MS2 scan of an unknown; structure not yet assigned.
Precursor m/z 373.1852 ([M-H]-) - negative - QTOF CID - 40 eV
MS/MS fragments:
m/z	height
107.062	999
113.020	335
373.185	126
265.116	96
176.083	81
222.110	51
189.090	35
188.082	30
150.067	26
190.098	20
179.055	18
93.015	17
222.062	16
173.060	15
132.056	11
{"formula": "C20H24F2N4O", "smiles": "Cc1ncc(C(=O)NC2CCN(C(C)C)C2c2ccc(F)c(F)c2)c(C)n1"}
